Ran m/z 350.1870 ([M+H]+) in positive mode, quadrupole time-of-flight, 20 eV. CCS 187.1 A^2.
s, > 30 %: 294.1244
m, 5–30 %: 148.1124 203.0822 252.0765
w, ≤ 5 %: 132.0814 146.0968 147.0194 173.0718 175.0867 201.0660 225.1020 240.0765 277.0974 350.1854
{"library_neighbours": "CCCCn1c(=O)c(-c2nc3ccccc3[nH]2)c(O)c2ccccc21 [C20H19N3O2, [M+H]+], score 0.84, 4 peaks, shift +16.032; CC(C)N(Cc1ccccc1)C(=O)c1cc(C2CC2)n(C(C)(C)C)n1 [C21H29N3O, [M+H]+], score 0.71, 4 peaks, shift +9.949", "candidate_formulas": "C12H25FN7O2P (+1.7 ppm), C21H23N3O2 (+2.0 ppm), C16H23F4N3O (+5.7 ppm), C18H24F5N (-9.1 ppm), C11H27N9S2 (-9.6 ppm); 39 CHNOPSFCl formulas within 10 ppm", "formula": "C21H23N3O2", "fragments": "294.1244 C17H16N3O2+; 252.0765 C14H10N3O2+; 203.0822 C11H11N2O2+; 148.1124 C10H14N+", "smiles": "CC1CC1N(C(=O)c1cnc2onc(C(C)(C)C)c2c1)c1ccccc1"}
